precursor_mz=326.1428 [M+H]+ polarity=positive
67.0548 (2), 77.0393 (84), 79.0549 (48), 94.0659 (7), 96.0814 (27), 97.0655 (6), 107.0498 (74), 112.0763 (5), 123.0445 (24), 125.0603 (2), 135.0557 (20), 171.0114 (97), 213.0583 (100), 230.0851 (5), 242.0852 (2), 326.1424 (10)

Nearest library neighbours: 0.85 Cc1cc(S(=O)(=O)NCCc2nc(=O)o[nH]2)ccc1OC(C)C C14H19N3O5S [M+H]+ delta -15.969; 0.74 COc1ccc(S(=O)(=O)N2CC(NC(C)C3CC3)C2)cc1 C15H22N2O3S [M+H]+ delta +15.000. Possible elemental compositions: C16H21ClFN3O (-0.6 ppm), C16H23NO4S (+2.3 ppm), C13H21F2NO6 (+5.6 ppm), C16H20FNO5 (+9.1 ppm), C14H22F3NO2S (+9.8 ppm); 38 CHNOPSFCl formulas within 10 ppm. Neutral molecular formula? C16H23NO4S. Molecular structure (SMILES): C1C2C(CO)C2CN1S(=O)(=O)c1ccc(OC(C)C)c(C)c1. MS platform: Bruker timsTOF Pro 2. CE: stepped 20/40/60 eV. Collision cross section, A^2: 181.1.
